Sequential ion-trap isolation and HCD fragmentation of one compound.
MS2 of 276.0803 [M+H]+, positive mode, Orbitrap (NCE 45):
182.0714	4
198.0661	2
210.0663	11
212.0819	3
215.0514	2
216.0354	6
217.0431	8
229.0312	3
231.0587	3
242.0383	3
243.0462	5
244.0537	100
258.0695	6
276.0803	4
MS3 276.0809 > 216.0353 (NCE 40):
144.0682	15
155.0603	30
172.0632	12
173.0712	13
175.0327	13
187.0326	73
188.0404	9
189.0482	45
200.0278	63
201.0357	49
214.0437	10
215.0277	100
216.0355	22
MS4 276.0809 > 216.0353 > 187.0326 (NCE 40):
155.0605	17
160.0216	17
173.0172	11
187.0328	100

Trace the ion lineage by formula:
C13H14N3O2S+ -(C2H6NO)-> C11H8N2OS+ -(CHO)-> C10H7N2S+
- Neutral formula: C13H13N3O2S
- Give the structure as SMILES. COc1cc(-c2ccccn2)nc(C=NO)c1SC
- What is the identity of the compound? Collismycin A
- Identify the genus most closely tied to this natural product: Streptomyces
